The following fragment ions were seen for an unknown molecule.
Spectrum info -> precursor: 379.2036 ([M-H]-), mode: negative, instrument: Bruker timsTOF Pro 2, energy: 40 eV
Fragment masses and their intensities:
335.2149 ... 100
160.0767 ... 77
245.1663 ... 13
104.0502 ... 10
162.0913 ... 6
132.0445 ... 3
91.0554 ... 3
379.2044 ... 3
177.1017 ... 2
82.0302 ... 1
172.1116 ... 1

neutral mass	380.2100
fragments	335.2149 C22H27N2O-; 245.1663 C15H21N2O-; 162.0913 C10H12NO-; 160.0767 C10H10NO-; 132.0445 C8H6NO-; 104.0502 C7H6N-; 91.0554 C7H7-
neutral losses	CO2 (carbon dioxide) to 335.2149
formula	C23H28N2O3
rdbe	11
smiles	CC1CN(C(C)C(=O)NCc2ccc(C(=O)O)cc2)CCC1c1ccccc1
